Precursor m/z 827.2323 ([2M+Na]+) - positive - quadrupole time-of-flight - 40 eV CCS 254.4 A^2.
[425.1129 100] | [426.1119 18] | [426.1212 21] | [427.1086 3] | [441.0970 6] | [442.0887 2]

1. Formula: C18H21F3N2O3S
